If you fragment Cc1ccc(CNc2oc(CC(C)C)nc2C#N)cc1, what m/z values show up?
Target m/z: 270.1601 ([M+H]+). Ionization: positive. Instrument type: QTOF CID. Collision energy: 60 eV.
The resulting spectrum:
m/e | intensity | assignment
:-: | :-: | :-:
105.0702 | 100 | C8H9+
77.0388 | 85 | C6H5+
79.0545 | 57 | C6H7+
103.0545 | 39 | C8H7+
CCS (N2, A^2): 172.7
